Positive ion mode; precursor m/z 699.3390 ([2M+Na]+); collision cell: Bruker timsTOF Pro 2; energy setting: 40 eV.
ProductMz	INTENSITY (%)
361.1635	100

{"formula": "C19H22N4O2"}
